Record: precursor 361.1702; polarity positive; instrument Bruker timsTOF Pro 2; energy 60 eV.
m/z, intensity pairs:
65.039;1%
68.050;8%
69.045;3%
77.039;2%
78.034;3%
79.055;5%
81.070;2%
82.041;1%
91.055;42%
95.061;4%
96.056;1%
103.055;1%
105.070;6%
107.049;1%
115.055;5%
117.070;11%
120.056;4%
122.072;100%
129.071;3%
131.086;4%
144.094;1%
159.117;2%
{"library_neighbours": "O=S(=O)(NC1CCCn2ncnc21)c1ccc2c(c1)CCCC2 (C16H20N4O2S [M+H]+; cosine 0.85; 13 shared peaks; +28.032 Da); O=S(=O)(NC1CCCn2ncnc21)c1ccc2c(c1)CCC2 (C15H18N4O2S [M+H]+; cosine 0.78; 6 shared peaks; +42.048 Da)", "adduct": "[M+H]+", "formula": "C18H24N4O2S", "precursor_ion": "C18H25N4O2S+", "diagnostic_ions": "91.055 = benzyl/tropylium, 77.039 = phenyl", "groups": "sulfonamide, benzene ring", "smiles": "c12ncnn1CCCC2NS(=O)(=O)c1ccc(C2CCCCC2)cc1"}
